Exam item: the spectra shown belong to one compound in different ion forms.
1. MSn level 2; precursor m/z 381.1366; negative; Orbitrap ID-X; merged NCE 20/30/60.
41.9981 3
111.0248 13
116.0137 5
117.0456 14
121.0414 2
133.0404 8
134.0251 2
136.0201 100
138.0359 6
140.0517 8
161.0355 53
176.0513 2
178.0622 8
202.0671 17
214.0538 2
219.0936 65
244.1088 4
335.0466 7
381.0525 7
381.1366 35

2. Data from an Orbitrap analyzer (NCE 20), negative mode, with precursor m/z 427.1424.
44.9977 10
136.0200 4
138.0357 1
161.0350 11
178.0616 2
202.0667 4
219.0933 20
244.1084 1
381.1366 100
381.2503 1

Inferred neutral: 382.1439 from 381.1366 as [M-H]-; 382.1442 from 427.1424 as [M+HCOO]-
FORMULA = C20H19FN4O3
FRAGMENTS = from the [M+HCOO]- precursor, 381.1366 C20H18FN4O3-; 161.0350 C8H5N2O2-; 136.0200 C7H3FNO-
SMILES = O=C(NCC(=O)N1CCC(c2noc3cc(F)ccc23)CC1)c1cccnc1
